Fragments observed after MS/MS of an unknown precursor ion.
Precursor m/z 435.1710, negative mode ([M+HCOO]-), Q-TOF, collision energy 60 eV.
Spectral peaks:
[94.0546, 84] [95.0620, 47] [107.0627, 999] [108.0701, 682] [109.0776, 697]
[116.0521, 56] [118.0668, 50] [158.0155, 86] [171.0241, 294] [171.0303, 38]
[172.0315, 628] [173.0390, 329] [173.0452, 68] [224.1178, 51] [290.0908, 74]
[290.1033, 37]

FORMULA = C19H26N4O3S
GROUPS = amide, aniline nitrogen, sulfonamide, benzene ring, pyrazole
SMILES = CCC(C)NC(=O)Cn1nc(C)c(S(=O)(=O)N2CCc3ccccc32)c1C
